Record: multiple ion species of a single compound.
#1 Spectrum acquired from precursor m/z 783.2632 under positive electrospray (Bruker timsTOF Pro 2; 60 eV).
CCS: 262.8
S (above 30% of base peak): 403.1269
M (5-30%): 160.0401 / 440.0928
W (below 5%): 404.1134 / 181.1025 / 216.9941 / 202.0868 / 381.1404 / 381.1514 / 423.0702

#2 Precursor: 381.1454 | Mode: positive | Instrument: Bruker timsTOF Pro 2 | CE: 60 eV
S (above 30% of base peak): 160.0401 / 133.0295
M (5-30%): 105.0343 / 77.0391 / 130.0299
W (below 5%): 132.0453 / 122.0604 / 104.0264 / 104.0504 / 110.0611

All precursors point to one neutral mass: 380.1370 from 783.2632 as [2M+Na]+; 380.1381 from 381.1454 as [M+H]+.
Q: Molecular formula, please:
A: C21H20N2O5
Q: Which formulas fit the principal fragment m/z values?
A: from the [2M+Na]+ precursor, 403.1269 C21H20N2NaO5+; 160.0401 C9H6NO2+
Q: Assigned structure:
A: O=C(CN1C(=O)c2ccccc2C1=O)Nc1cccc(OCC2CCCO2)c1
